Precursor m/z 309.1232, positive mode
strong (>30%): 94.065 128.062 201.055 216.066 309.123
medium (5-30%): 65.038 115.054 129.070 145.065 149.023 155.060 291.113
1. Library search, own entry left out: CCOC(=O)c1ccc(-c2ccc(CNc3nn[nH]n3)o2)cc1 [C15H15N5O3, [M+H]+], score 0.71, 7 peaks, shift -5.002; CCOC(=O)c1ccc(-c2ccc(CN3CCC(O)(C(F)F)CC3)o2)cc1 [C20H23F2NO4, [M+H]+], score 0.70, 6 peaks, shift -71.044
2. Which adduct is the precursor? [M+H]+
3. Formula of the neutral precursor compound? C18H16N2O3
4. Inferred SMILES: c1ccncc1CNCc1ccc(-c2cccc(C(=O)O)c2)o1
5. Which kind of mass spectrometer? Orbitrap ID-X, MSn scans merged into one pseudo-MS2
6. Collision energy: merged NCE 15/20/40/60
